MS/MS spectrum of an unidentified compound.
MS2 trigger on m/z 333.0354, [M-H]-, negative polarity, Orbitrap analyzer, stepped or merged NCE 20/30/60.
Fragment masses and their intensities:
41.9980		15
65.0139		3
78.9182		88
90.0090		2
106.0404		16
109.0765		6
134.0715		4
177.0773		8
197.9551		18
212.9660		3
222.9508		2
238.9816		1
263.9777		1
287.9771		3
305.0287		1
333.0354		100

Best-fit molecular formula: C14H15BrN4O
Count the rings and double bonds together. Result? 9
Substructures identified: amide, benzene ring, pyrazole, aryl bromide
Compound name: 3-bromo-N'-[(1-ethyl-5-methyl-1H-pyrazol-4-yl)methylene]benzohydrazide
Report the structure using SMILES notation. CCn1ncc(C=NNC(=O)c2cccc(Br)c2)c1C
